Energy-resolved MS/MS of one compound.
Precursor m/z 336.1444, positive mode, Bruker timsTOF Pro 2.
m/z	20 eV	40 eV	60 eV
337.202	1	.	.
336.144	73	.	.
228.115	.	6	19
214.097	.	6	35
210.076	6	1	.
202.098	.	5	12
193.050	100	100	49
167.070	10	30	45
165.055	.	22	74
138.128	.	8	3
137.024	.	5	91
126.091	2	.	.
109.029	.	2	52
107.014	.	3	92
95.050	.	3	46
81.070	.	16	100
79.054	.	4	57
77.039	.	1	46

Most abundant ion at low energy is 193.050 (C10H9O4+); at high energy it is 81.070 (C6H9+).
Question: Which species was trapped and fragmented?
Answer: [M+H]+
Question: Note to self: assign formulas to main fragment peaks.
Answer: 214.097 C14H14O2+, 202.098 C13H14O2+, 193.050 C10H9O4+, 167.070 C9H11O3+, 165.055 C9H9O3+, 137.024 C7H5O3+, 109.029 C6H5O2+, 107.014 C6H3O2+
Question: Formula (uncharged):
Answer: C17H21NO6
Question: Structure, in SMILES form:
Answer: COc1cc(C(=O)NC2CCC(C(=O)O)CC2)cc2c1OCCO2
